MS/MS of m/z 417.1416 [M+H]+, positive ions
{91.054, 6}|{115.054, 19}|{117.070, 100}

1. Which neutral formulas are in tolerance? C20H16N8O3 (-0.5 ppm), C20H24N4O2S2 (+0.6 ppm), C11H25ClN8O5S (-3.3 ppm); 96 CHNOPSFCl formulas within 5 ppm
2. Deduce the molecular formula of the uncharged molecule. C20H24N4O2S2
3. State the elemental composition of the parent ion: C20H25N4O2S2+
4. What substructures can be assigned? tertiary amine; aniline nitrogen; sulfonamide; benzene ring; piperazine
5. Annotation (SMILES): NS(=O)(=O)c1ccc(NC(=S)N2CCN(CC=Cc3ccccc3)CC2)cc1
6. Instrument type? Orbitrap ID-X
7. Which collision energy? NCE 60%
